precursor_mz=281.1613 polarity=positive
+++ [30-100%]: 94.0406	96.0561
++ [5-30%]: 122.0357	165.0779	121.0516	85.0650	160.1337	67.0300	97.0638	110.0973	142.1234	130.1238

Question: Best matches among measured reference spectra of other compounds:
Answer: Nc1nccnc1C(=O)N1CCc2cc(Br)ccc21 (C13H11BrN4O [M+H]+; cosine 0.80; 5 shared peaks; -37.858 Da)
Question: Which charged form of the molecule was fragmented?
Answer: [M+H]+
Question: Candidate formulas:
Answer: C13H20N4O3 (+1.7 ppm), C13H28O2S2 (+3.4 ppm), C8H21ClN8O (+4.8 ppm), C13H23ClF2N2 (+8.0 ppm); 11 CHNOPSFCl formulas within 10 ppm
Question: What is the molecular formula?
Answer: C13H20N4O3
Question: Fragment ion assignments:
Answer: 165.0779 C7H9N4O+; 160.1337 C8H18NO2+; 122.0357 C5H4N3O+; 121.0516 C5H5N4+; 97.0638 C6H9O+; 96.0561 C4H6N3+; 94.0406 C4H4N3+; 85.0650 C5H9O+
Question: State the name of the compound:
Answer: 3-amino-N-(2-methoxyethyl)-N-(2-methyloxolan-3-yl)pyrazine-2-carboxamide
Question: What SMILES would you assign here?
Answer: O1CCC(N(CCOC)C(=O)c2nccnc2N)C1C
Question: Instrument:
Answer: Bruker timsTOF Pro 2
Question: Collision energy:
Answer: 40 eV
Question: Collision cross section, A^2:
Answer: 164.2
